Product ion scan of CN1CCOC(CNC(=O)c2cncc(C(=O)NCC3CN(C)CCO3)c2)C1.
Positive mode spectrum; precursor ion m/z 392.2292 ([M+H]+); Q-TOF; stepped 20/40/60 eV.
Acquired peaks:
# major [above 30% of base peak]
392.230 [C19H30N5O4+]
# moderate [5-30%]
112.076 [C6H10NO+]	114.092 [C6H12NO+]
# minor [below 5%]
70.066 [C4H8N+]	84.082 [C5H10N+]	88.077 [C4H10NO+]	134.024 [C7H4NO2+]	145.040 [C8H5N2O+]	262.120 [C13H16N3O3+]	264.135 [C13H18N3O3+]
Ion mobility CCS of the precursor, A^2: 211.0
